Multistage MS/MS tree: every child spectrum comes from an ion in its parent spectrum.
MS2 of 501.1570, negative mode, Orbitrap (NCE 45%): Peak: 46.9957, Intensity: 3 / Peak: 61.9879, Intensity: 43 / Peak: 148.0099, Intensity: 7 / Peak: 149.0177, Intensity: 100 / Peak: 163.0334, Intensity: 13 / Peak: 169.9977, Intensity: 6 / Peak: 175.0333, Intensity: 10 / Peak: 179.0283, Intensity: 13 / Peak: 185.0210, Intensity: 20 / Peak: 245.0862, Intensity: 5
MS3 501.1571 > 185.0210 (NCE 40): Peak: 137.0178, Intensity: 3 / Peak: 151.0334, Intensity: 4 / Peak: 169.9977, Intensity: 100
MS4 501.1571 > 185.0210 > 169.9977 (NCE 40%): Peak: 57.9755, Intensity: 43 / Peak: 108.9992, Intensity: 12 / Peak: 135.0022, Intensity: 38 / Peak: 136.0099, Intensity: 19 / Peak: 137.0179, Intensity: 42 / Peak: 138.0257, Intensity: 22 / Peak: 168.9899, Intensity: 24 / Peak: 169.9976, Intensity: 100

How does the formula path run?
C23H29N6OS3- -(C16H20N4OS)-> C7H9N2S2- -(CH3)-> C6H6N2S2-
Q: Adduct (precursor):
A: [M-H]-
Q: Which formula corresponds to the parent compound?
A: C23H30N6OS3
Q: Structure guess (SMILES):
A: CSc1cc(C)nc(SC)c1NC(=O)CN1CCN(CCSc2nc3ccccc3[nH]2)CC1
